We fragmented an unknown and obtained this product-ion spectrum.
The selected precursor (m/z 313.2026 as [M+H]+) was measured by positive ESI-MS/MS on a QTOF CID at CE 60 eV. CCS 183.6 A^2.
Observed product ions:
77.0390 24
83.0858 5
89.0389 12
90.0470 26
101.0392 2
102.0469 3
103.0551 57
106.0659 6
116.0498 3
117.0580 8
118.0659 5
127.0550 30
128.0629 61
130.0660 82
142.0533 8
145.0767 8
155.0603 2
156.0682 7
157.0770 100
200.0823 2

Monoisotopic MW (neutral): 312.1950. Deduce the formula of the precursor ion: C18H25N4O+. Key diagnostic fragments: 77.0390 = phenyl. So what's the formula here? C18H24N4O. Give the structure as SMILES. CN(C(=O)NCc1ccc(-n2cccn2)cc1)C1CCCCC1.
